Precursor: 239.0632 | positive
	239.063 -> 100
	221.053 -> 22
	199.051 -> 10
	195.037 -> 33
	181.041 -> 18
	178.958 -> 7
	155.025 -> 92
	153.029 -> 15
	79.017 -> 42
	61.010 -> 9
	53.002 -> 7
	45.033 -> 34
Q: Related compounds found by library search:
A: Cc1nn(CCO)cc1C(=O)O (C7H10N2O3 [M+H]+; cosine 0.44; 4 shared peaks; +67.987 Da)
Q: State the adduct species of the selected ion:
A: [M+H]+
Q: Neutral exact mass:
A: 238.0565
Q: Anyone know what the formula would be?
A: C8H9F3N2O3
Q: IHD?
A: 4
Q: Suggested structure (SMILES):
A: Cc1nn(CCO)c(C(F)(F)F)c1C(=O)O
Q: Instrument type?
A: Orbitrap ID-X
Q: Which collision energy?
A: NCE 20/30/60 merged
